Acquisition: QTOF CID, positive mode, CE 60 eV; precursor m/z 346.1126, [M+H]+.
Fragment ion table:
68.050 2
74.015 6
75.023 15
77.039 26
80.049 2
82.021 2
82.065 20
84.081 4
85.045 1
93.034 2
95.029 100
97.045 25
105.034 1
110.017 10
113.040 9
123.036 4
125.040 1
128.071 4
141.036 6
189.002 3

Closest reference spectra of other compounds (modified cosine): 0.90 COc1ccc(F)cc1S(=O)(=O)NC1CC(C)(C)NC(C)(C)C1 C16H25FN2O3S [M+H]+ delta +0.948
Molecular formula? C15H20FNO5S
Precursor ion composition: C15H21FNO5S+
Interpreted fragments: 97.045 C6H6F+; 95.029 C6H4F+; 82.065 C5H8N+; 77.039 C6H5+; 75.023 C6H3+
Groups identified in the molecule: ester; methoxy; sulfonamide; benzene ring; piperidine; aryl fluoride
Molecular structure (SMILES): CCOC(=O)C1CCN(S(=O)(=O)c2cc(F)ccc2OC)CC1
